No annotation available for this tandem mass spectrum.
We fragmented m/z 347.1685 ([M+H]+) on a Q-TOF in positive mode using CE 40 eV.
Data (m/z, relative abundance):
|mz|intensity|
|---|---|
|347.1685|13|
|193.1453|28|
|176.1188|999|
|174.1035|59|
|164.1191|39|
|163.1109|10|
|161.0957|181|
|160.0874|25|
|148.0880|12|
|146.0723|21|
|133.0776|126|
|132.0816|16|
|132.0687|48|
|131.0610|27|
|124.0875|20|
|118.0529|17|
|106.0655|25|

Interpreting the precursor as [M+H]+ gives M = 347.1685 - 1.0073, i.e. 346.1612 Da.
Within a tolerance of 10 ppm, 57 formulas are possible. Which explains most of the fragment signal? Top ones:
C13H18N10O2 -0.6 ppm, 100%
C18H20F2N4O +2.0 ppm, 100%
C21H19FN4 +5.3 ppm, 100%
C11H17F3N10 +6.5 ppm, 100%
Tied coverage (C18H20F2N4O / C13H18N10O2). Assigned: C18H20F2N4O | +2.0 ppm | RDBE 10
Peak-by-peak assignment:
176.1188 C10H14N3+, loss of C8H7F2NO
132.0687 C8H8N2+, loss of C10H13F2N2O
Substructures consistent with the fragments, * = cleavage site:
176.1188 *CCCC(*)c1ccc(N(C)C)nn1
This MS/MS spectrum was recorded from CN(C)c1ccc(C2CCCN2C(=O)Cc2cc(F)ccc2F)nn1, which has the formula C18H20F2N4O.
